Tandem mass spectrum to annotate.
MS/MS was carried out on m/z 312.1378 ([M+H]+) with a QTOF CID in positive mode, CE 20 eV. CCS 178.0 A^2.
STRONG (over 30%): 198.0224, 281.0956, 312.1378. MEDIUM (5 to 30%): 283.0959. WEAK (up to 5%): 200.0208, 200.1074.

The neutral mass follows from [M+H]+ as 312.1378 - 1.0073 = 311.1305 Da.
Taking C14H21N3O3S from the 34 candidates at 10 ppm (+0.5 ppm error, RDBE 6).
Annotated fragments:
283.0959 C12H17N3O3S+, loss of C2H5
281.0956 C13H17N2O3S+, loss of methylamine (CH5N)
200.1074 C13H14NO+, loss of CH8N2O2S
198.0224 C8H8NO3S+, loss of C6H14N2
Which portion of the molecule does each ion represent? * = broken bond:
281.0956 *C1CCCN(C(=O)c2ccc(C)c(S(N)(=O)=O)c2)C1
200.1074 *c1cc(C(=O)N2CCCC(*)C2)ccc1C
198.0224 *C(=O)c1ccc(C)c(S(N)(=O)=O)c1
The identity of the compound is CNC1CCCN(C(=O)c2ccc(C)c(S(N)(=O)=O)c2)C1, formula C14H21N3O3S.
